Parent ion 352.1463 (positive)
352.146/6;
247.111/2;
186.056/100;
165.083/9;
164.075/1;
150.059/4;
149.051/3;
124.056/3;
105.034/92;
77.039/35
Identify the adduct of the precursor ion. [M+H]+
Uncharged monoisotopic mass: 351.1383
Provide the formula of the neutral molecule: C20H18FN3O2
Putative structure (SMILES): Cc1noc(-c2ccccc2)c1C(=O)N1CCN(C)c2ccc(F)cc21
Which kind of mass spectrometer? Bruker timsTOF Pro 2
Which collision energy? stepped 20/40/60 eV
Collision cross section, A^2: 174.3
